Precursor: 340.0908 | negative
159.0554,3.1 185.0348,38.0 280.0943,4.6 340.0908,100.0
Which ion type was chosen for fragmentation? [M-H]-
Elemental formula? C15H14F3N3O3
How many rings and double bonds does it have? 9
SMILES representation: O=C(Cc1n[nH]c(=O)c2ccccc12)N1CCOC(C(F)(F)F)C1
Which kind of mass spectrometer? Orbitrap ID-X
CE: 20% (normalized)
